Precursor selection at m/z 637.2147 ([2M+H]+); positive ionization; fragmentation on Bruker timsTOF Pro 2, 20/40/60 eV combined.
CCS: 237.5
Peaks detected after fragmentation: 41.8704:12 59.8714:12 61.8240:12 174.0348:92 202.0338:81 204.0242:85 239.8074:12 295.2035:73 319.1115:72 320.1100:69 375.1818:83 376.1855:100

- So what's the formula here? C16H18N2O3S
- Identify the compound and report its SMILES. COC(=O)C(C)N(C)C(=O)c1cccc(-c2csc(C)n2)c1
- Assigned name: methyl 2-{N-methyl-1-[3-(2-methyl-1,3-thiazol-4-yl)phenyl]formamido}propanoate
